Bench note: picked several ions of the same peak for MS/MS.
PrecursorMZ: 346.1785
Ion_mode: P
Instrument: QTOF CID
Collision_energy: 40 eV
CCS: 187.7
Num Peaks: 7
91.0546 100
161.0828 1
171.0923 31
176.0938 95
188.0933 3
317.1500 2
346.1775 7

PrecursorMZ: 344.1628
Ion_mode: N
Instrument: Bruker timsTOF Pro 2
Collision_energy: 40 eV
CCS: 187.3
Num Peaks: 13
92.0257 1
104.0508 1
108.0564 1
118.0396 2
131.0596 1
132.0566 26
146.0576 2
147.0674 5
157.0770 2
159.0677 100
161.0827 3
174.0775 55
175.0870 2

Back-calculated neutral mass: 345.1712 from 346.1785 as [M+H]+, 345.1701 from 344.1628 as [M-H]-.
1. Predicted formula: C19H19N7
2. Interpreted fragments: from the [M-H]- precursor, 174.0775 C8H8N5-; 159.0677 C8H7N4-; 147.0674 C7H7N4-
3. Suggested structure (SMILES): C(c1ccc(CNc2ccc3nnc(C4CC4)n3n2)cc1)n1ccnc1
4. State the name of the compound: 3-cyclopropyl-N-({4-[(1H-imidazol-1-yl)methyl]phenyl}methyl)-[1,2,4]triazolo[4,3-b]pyridazin-6-amine
